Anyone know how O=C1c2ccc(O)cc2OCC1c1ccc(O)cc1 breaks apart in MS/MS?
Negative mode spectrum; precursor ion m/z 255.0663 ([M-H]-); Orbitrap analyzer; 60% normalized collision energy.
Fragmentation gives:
41.0029 9 C2HO-
49.0079 4
65.0028 5
91.0184 100 C6H3O-
93.0341 10 C6H5O-
119.0498 3 C8H7O-
121.0291 15 C7H5O2-
132.0212 2 C8H4O2-
133.0291 3 C8H5O2-
135.0083 13 C7H3O3-
148.0161 4 C8H4O3-
149.0240 23 C8H5O3-
153.0188 3
